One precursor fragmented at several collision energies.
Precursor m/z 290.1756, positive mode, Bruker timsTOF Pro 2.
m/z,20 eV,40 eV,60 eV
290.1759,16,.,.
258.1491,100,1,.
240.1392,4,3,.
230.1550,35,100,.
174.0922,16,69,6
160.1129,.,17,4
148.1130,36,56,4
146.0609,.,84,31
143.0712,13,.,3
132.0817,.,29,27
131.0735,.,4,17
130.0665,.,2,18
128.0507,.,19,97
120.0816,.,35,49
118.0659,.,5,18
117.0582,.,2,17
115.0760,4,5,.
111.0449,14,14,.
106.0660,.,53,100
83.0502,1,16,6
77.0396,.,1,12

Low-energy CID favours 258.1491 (C16H20NO2+), whereas high-energy CID favours 106.0660 (C7H8N+).
adduct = [M+H]+
fragments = 258.1491 C16H20NO2+, 230.1550 C15H20NO+, 174.0922 C11H12NO+, 160.1129 C11H14N+, 148.1130 C10H14N+, 146.0609 C9H8NO+, 143.0712 C7H11O3+, 132.0817 C9H10N+
formula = C17H23NO3
smiles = COC(=O)CCCCC(=O)N1CCC(C)c2ccccc21
